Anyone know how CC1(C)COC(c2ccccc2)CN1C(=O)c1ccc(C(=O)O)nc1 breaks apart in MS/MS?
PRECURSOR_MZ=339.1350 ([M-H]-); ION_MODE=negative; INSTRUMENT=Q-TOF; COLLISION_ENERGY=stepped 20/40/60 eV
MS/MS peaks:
78.0352 3.1 C5H4N-;
119.0507 32.0 C8H7O-;
122.0249 5.3 C6H4NO2-;
295.1462 97.4 C18H19N2O2-;
339.1363 100.0 C19H19N2O4-
CCS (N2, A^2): 193.6
